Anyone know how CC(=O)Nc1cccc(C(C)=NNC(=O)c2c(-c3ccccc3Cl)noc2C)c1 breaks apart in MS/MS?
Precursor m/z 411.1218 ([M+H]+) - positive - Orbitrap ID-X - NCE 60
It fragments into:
- 30-100%: 178.005
- 5-30%: 202.133 / 175.087 / 150.010 / 134.060 / 110.060 / 92.049 / 65.038
- 0-5%: 152.070 / 93.034 / 43.018
